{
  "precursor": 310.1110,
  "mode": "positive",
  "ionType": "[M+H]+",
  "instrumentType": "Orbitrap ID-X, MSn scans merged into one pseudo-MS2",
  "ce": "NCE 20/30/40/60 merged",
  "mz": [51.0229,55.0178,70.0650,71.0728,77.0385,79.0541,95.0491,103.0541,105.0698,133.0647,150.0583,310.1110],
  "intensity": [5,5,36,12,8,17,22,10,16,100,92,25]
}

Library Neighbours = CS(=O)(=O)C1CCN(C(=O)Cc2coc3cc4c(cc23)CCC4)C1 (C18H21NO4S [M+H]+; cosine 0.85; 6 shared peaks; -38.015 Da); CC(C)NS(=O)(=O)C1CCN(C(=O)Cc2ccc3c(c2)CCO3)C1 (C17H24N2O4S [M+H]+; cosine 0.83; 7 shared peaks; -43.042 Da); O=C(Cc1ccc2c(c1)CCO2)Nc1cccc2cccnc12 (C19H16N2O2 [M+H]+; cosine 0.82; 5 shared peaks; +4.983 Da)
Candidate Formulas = C15H19NO4S (+0.8 ppm), C12H20FNO5S (-2.9 ppm), C10H20ClN5O2S (+3.6 ppm), C9H20N5O3PS (+4.1 ppm); 20 CHNOPSFCl formulas within 5 ppm
Formula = C15H19NO4S
Diagnostic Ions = 77.0385 = phenyl; 70.0650 = pyrrolinium (proline/pyrrolidine immonium)
Rdbe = 7
Smiles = CS(=O)(=O)C1CCN(C(=O)Cc2ccc3c(c2)CCO3)C1
